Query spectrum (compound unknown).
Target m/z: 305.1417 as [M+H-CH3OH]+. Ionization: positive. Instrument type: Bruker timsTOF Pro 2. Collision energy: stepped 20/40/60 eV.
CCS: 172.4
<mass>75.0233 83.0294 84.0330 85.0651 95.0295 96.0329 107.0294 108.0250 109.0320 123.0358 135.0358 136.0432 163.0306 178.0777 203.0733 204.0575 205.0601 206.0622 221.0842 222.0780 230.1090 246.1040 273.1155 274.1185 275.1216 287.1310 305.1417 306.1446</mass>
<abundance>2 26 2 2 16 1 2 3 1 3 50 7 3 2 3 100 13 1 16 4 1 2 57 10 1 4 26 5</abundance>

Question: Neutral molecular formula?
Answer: C16H21FN4O3
Question: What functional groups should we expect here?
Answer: amide; methoxy; benzene ring; aryl fluoride
Question: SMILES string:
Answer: CCC(NC(=O)c1nc(C)n(-c2ccc(F)cc2)n1)C(OC)OC
